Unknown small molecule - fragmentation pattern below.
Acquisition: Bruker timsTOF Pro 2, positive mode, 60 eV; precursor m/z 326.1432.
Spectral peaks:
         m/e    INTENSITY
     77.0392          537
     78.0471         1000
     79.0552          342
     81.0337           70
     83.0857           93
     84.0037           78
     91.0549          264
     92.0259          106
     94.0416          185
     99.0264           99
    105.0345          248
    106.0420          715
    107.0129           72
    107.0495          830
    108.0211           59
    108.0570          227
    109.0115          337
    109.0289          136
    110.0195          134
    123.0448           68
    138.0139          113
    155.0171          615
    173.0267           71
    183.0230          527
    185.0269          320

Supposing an [M+H]+ ion, M works out to 326.1432 - 1.0073 = 325.1359 Da.
The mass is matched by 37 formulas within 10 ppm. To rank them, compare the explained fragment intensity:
C16H23NO4S +3.5 ppm, 93%
C9H20FN7O3S +8.3 ppm, 92%
C14H17F2N5O2 +2.7 ppm, 84%
C10H24N5O3PS +6.7 ppm, 83%
Fragment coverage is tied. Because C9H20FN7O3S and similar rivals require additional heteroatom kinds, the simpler C16H23NO4S is chosen (+3.5 ppm; RDBE 6).
Peak-by-peak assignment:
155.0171 C7H7O2S+, loss of C9H17NO2
107.0495 C7H7O+, loss of C9H17NO3S
106.0420 C7H6O+, loss of C9H18NO3S
78.0471 C6H6+, loss of C10H18NO4S
77.0392 C6H5+, loss of C10H19NO4S; phenyl
Fragmentation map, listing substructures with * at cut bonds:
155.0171 *c1ccc(S(C)(=O)=O)cc1
107.0495 *COc1ccc(*)cc1
106.0420 *COc1ccc(*)cc1
78.0471 *c1ccc(*)cc1
Compound: N-cyclohexyl-2-(4-methanesulfonylphenoxy)-N-methylacetamide. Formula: C16H23NO4S. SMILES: CN(C(=O)COc1ccc(S(C)(=O)=O)cc1)C1CCCCC1.
